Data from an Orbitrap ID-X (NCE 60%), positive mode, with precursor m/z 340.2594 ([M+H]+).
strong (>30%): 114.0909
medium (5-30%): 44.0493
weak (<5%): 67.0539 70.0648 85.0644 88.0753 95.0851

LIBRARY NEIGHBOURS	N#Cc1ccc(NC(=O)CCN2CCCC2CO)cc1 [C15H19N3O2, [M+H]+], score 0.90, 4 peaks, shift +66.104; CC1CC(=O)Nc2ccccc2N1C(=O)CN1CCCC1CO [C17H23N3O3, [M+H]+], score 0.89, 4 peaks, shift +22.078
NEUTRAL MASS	339.2522
CANDIDATE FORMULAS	C18H33N3O3 (-0.2 ppm), C16H35F2N3S (+0.4 ppm), C13H34ClN7O (+2.3 ppm), C12H34N7O2P (+2.8 ppm), C11H30FN9O2 (+4.3 ppm); 8 CHNOPSFCl formulas within 5 ppm
FORMULA	C18H33N3O3
FRAGMENTS	114.0909 C6H12NO+; 95.0851 C7H11+; 44.0493 C2H6N+
GROUPS	amide; alcohol; tertiary amine; morpholine; pyrrolidine
SMILES	O=C(CN1CCCC1CO)NCC1(N2CCOCC2)CCCCC1
